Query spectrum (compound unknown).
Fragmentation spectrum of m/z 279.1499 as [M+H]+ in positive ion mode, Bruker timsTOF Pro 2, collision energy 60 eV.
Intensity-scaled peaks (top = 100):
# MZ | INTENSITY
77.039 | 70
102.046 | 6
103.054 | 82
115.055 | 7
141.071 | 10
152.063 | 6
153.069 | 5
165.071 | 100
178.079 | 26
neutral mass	278.1419
formula	C18H18N2O
rdbe	11
groups	urea, benzene ring, alkyne
smiles	C#CCNC(=O)NC(Cc1ccccc1)c1ccccc1
name	1-(1,2-diphenylethyl)-3-(prop-2-yn-1-yl)urea
